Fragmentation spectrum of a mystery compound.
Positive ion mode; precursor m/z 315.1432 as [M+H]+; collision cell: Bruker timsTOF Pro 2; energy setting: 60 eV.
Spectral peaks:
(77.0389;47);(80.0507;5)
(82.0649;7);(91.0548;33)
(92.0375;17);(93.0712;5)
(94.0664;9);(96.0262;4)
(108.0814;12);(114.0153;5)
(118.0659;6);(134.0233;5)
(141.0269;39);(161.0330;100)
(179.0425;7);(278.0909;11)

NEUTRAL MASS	314.1354
PRECURSOR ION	C14H18F3N4O+
FRAGMENTS	161.0330 C6H4F3N2+; 82.0649 C5H8N+; 77.0389 C6H5+
FORMULA	C14H17F3N4O
RDBE	7
GROUPS	amide, primary amine, pyrimidine, trifluoromethyl
SMILES	Cc1cc(C(F)(F)F)nc(C(=O)NC2CC(N)C23CCC3)n1
